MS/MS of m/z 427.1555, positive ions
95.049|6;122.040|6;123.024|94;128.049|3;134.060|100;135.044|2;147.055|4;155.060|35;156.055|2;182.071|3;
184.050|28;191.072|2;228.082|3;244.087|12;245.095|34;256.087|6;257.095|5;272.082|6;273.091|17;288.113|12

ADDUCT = [M+H]+
NEUTRAL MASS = 426.1492
CANDIDATE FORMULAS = C18H27N4O4PS (-2.0 ppm), C12H23F5N6O3S (+2.3 ppm), C25H19FN4O2 (-2.3 ppm), C14H29F2O10P (+3.7 ppm); 111 CHNOPSFCl formulas within 5 ppm
FORMULA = C25H19FN4O2
FRAGMENTS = 288.113 C18H14N3O+, 256.087 C17H10N3+, 244.087 C16H10N3+, 184.050 C10H6N3O+, 155.060 C10H7N2+, 134.060 C8H8NO+, 123.024 C7H4FO+, 95.049 C6H7O+
SMILES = COc1ccc(C2=NN(C(=O)c3ccccc3F)C(c3ccc4nccnc4c3)C2)cc1
INSTRUMENT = Orbitrap ID-X
COLLISION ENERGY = NCE 60%
